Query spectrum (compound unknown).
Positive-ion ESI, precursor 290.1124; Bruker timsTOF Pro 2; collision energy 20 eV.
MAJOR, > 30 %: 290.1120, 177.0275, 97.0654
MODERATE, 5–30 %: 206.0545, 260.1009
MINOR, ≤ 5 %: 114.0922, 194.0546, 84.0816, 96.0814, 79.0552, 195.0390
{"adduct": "[M+H]+", "formula": "C14H15N3O4", "smiles": "Cc1nc(C(C)(C)NC(=O)c2ccc(C(=O)O)cc2)no1"}
